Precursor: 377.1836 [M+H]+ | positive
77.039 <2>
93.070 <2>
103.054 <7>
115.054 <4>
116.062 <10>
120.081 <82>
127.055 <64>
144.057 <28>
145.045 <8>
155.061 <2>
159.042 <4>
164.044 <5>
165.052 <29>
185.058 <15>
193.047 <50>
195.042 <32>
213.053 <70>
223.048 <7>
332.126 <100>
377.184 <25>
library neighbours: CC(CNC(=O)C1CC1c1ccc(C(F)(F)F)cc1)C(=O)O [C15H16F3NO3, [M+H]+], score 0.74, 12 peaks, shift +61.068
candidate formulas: C21H23F3N2O (+0.2 ppm), C11H30ClN6O4P (+2.3 ppm), C10H29ClN8O3S (-2.3 ppm), C18H24F4N2O2 (-2.8 ppm); 78 CHNOPSFCl formulas within 10 ppm
formula: C21H23F3N2O
fragments: 332.126 C19H17F3NO+, 213.053 C11H8F3O+, 193.047 C11H7F2O+, 127.055 C10H7+, 120.081 C8H10N+
groups: amide, tertiary amine, benzene ring, trifluoromethyl
smiles: CN(C)C(CNC(=O)C1CC1c1ccc(C(F)(F)F)cc1)c1ccccc1
instrument: Bruker timsTOF Pro 2
collision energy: 20/40/60 eV combined
ccs: 197.9
